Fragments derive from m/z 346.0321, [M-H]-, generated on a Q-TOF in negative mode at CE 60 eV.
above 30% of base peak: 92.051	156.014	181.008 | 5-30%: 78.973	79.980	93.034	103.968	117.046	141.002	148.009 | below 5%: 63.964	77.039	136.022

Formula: C15H13N3O3S2
Smiles: c1ccc2nc(N(CC(N)=O)S(=O)(=O)c3ccccc3)sc2c1
